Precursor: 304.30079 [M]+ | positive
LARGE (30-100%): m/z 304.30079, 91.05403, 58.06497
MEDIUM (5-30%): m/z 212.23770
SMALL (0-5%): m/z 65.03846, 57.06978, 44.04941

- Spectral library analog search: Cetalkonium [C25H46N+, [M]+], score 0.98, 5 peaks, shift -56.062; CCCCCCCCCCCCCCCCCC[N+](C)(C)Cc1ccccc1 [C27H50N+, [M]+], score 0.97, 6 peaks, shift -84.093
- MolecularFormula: C21H38N+
- Assign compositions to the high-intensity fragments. 212.23770 C14H30N+, 91.05403 C7H7+, 58.06497 C3H8N+
- How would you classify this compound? Benzenoids > Benzene and substituted derivatives > Phenylmethylamines
- Predicted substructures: quaternary ammonium; benzene ring; long alkyl chain
- Annotation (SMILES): CCCCCCCCCCCC[N+](C)(C)Cc1ccccc1
- Compound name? Benzododecinium
- Instrument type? Orbitrap ID-X
- CE: stepped or merged NCE 20/45/60
